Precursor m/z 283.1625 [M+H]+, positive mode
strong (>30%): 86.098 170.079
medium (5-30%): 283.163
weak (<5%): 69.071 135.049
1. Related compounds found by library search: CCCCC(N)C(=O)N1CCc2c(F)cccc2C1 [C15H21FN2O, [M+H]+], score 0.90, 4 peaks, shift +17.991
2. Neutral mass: 282.1544
3. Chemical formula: C15H20F2N2O
4. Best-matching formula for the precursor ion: C15H21F2N2O+
5. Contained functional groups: amide, primary amine, benzene ring, aryl fluoride
6. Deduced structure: CC(C)(C)C(N)C(=O)N1CCc2c(F)ccc(F)c2C1
7. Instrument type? Bruker timsTOF Pro 2
8. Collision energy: 20/40/60 eV combined
9. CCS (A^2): 166.9
